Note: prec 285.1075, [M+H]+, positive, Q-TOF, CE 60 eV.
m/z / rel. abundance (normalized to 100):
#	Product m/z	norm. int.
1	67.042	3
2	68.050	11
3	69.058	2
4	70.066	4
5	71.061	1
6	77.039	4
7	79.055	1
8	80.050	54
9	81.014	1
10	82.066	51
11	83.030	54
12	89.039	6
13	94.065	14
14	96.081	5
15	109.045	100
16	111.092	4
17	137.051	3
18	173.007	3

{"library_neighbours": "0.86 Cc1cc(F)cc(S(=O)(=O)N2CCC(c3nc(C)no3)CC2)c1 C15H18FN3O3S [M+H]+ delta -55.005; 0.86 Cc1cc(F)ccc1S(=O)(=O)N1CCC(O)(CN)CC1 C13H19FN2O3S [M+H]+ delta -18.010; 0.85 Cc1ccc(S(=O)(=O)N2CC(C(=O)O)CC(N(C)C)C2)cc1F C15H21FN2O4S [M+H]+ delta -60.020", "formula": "C13H17FN2O2S", "fragments": "109.045 C7H6F+; 82.066 C5H8N+; 80.050 C5H6N+", "smiles": "Cc1cccc(F)c1S(=O)(=O)N1CCC2CNCC21"}
